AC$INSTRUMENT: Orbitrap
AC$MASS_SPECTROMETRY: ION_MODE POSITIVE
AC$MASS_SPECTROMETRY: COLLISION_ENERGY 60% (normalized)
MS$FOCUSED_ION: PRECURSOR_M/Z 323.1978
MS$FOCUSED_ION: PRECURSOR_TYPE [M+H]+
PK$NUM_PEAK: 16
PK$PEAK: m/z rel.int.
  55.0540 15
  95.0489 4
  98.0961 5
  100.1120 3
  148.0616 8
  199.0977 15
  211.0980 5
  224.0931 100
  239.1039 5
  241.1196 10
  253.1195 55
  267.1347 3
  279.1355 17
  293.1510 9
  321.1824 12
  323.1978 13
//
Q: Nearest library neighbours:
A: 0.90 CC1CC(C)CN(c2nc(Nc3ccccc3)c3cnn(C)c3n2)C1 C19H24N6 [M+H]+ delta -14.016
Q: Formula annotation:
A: C18H22N6
Q: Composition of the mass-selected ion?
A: C18H23N6+
Q: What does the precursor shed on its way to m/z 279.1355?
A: C3H8
Q: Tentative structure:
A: CC1CCN(c2nc(Nc3ccccc3)c3cnn(C)c3n2)CC1
